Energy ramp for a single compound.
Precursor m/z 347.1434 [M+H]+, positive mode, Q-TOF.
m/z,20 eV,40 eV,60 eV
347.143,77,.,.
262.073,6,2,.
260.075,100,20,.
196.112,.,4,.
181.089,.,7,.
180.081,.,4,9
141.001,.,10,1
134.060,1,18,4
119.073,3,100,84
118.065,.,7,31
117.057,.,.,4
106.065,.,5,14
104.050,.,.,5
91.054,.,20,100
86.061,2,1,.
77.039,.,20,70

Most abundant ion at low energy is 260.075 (C14H14NO2S+); at high energy it is 91.054 (C7H7+).
1. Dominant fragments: 260.075 C14H14NO2S+, 141.001 C6H5O2S+, 119.073 C8H9N+, 118.065 C8H8N+, 106.065 C7H8N+, 91.054 C7H7+, 77.039 C6H5+
2. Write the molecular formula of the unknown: C18H22N2O3S
3. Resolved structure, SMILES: Cc1ccc(CN2CCOCC2)cc1NS(=O)(=O)c1ccccc1
